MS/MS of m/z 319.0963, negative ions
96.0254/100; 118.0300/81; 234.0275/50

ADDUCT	[M-H]-
FORMULA	C15H17ClN4O2
PRECURSOR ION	C15H16ClN4O2-
GROUPS	amide, methoxy, benzene ring, pyrazole, aryl chloride
SMILES	c1nn(CC)c(C)c1C=NNC(=O)c1cc(Cl)ccc1OC
INSTRUMENT	Orbitrap ID-X
COLLISION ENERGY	NCE 45%
